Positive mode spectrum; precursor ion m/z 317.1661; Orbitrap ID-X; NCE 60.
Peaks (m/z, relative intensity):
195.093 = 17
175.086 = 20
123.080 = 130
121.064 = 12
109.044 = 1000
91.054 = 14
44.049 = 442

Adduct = [M+H]+
Formula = C18H21FN2O2
Fragments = 123.080 C8H11O+; 109.044 C7H6F+; 44.049 C2H6N+
Diagnostic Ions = 109.044 = fluorobenzyl
Rdbe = 9
Smiles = Cc1cc(C)cc(OCCNC(=O)NCc2ccc(F)cc2)c1
